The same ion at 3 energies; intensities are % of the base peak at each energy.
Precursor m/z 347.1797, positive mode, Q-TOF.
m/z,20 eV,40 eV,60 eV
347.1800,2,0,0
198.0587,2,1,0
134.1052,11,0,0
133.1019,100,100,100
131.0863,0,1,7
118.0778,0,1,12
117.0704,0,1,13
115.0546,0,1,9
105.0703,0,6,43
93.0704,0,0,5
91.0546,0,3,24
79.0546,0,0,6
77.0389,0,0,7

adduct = [M+H]+
formula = C19H26N2O2S
name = N-[3-(1-{[(2,4,5-trimethylphenyl)methyl]amino}ethyl)phenyl]methanesulfonamide
smiles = Cc1cc(C)c(CNC(C)c2cccc(NS(C)(=O)=O)c2)cc1C
